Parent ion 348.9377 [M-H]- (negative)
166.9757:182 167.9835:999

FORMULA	C10H6BrF3N4S
RDBE	8
SMILES	FC(F)(F)c1nnc2n1NC(c1ccc(Br)cc1)S2
NAME	6-(4-bromophenyl)-3-(trifluoromethyl)-5,6-dihydro[1,2,4]triazolo[3,4-b][1,3,4]thiadiazole
INSTRUMENT	Orbitrap ID-X
COLLISION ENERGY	NCE 20
